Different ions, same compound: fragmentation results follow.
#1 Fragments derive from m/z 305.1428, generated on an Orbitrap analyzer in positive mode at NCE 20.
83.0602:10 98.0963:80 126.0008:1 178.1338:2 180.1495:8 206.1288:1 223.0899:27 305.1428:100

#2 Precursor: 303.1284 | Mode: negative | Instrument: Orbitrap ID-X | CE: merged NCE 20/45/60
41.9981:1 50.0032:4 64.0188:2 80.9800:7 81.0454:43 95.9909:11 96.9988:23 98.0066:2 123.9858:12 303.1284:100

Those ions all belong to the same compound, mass 304.1355 from 305.1428 as [M+H]+, 304.1357 from 303.1284 as [M-H]-.
{"formula": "C15H20N4OS", "fragments": "from the [M-H]- precursor, 123.9858 C5H2NOS-; 96.9988 C4H3NS-; 95.9909 C4H2NS-; 81.0454 C4H5N2-; 80.9800 C4HS-", "smiles": "O=C(Nc1cccs1)N1CCC(Cn2ccnc2C)CC1"}
